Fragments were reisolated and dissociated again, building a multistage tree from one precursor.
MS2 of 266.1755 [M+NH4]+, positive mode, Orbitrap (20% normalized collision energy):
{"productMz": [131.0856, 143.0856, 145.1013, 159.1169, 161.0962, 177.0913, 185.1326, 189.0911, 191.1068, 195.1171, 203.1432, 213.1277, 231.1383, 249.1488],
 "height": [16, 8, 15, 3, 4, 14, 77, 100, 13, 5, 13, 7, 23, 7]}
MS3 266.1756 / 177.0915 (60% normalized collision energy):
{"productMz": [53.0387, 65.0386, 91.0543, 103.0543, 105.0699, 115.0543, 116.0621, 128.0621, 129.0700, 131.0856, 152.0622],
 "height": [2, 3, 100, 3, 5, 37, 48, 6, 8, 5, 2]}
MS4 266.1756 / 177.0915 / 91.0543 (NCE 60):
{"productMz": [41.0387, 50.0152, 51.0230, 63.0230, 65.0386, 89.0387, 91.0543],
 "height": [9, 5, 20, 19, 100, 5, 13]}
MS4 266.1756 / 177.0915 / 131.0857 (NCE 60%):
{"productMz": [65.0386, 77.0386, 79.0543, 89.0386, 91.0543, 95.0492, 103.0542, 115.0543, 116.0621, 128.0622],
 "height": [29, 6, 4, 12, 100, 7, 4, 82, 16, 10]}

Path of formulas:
C15H24NO3+, minus C4H11NO gives C11H13O2+, minus C4H6O2 gives C7H7+
C15H24NO3+, minus C4H11NO gives C11H13O2+, minus CH2O2 gives C10H11+
formula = C15H20O3
name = Arteannuin B
smiles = C=C1C(=O)OC23C1CCC(C)C2CCC1(C)OC13
